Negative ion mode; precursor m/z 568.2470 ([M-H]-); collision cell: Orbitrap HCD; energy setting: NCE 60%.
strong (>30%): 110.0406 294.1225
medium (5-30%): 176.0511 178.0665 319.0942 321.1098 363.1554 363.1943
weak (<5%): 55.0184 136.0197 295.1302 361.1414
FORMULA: C31H32FN7O3
FRAGMENTS: 363.1943 C20H23N6O-; 361.1414 C19H17N6O2-; 321.1098 C16H13N6O2-; 319.0942 C16H11N6O2-; 110.0406 C6H5FN-
SMILES: CN(C)C(=O)c1cc2cnc(Nc3ccc(NC(=O)C4(C(=O)Nc5ccc(F)cc5)CC4)cc3)nc2n1C1CCCC1
NAME: CDK9-IN-8
